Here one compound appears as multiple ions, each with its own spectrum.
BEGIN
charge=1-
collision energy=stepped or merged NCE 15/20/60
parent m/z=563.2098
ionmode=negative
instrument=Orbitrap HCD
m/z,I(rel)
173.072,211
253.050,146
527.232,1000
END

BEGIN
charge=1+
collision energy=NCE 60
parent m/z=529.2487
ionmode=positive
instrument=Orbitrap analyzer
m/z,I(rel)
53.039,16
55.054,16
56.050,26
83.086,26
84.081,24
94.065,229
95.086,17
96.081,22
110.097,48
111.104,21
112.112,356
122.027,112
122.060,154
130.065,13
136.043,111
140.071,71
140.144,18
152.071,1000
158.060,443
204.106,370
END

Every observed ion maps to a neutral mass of 528.2404 from 563.2098 as [M+Cl]-; 528.2414 from 529.2487 as [M+H]+.
1. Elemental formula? C27H36N4O5S
2. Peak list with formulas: from the [M+H]+ precursor, 204.106 C9H18NO2S+; 158.060 C10H8NO+; 152.071 C8H10NO2+; 112.112 C7H14N+; 94.065 C6H8N+
3. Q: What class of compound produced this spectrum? Indolecarboxylic acids and derivatives
4. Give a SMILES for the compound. CCS(=O)(=O)N1CCC(C(C)n2c(C)c(C(=O)NCc3c(OC)cc(C)[nH]c3=O)c3ccccc32)CC1
